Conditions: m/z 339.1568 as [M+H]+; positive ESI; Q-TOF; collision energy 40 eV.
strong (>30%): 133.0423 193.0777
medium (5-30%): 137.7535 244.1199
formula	C17H18N6O2
smiles	CCNC(=O)c1ccc(C)c(NC(=O)c2cnc3c(c2)nnn3C)c1
